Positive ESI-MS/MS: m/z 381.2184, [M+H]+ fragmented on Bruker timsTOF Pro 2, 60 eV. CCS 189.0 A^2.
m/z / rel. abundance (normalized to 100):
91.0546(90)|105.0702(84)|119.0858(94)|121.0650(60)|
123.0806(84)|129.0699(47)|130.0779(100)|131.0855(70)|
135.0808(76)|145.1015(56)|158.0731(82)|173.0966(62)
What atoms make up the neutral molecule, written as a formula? C23H28N2O3
What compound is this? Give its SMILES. Cc1ccc(CNC(=O)NC2(C)Cc3ccccc3C2)c(OC2CCOC2)c1
